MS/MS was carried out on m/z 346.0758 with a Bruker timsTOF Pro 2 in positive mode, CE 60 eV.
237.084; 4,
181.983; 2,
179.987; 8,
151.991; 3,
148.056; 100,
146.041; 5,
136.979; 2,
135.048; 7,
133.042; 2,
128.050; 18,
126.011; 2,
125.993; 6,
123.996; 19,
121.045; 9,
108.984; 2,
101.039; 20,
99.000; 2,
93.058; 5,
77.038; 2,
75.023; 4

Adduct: [M+H]+. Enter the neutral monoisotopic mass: 345.0680. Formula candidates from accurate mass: C10H18ClF5NO2P (+0.4 ppm), C10H12F5N5OS (+0.7 ppm), C17H13ClFN3O2 (+1.4 ppm), C9H20ClN5O3S2 (-3.1 ppm), C15H9F6N3 (-4.5 ppm); 92 CHNOPSFCl formulas within 10 ppm. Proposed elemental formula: C17H13ClFN3O2. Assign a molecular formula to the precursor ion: C17H14ClFN3O2+. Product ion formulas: 179.987 C8H3ClNO2+; 148.056 C9H7FN+; 135.048 C8H6FN+; 128.050 C9H6N+; 101.039 C8H5+. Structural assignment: NC(=O)c1cc(NC(=O)Cc2c[nH]c3cc(F)ccc23)ccc1Cl.
